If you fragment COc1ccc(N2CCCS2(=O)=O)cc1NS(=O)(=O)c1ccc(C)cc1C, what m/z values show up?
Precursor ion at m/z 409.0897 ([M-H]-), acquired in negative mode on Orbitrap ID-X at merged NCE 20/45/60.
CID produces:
61.9700 (5, NOS-), 63.9619 (8, O2S-), 79.9806 (47, H2NO2S-), 105.0703 (3, C8H9-), 147.0557 (5, C8H7N2O-), 168.0242 (3, C8H8O2S-), 169.0321 (34, C8H9O2S-), 223.0868 (3), 237.1024 (17), 238.1103 (13), 285.0691 (4, C15H13N2O2S-), 302.0723 (29, C15H14N2O3S-), 317.0958 (97, C16H17N2O3S-), 409.0890 (100, C18H21N2O5S2-)
